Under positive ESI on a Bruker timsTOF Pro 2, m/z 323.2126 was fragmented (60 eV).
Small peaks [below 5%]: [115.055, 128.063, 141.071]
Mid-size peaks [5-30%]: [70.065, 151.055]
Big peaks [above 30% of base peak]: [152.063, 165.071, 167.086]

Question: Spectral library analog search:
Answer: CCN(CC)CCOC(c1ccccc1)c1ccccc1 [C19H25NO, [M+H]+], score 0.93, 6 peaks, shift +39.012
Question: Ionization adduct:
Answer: [M+H]+
Question: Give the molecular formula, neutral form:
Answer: C21H26N2O
Question: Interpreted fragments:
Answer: 167.086 C13H11+, 165.071 C13H9+, 70.065 C4H8N+
Question: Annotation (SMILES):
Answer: CC(C)N1CCC(NC(=O)C(c2ccccc2)c2ccccc2)C1
Question: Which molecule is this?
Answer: 2,2-diphenyl-N-[1-(propan-2-yl)pyrrolidin-3-yl]acetamide
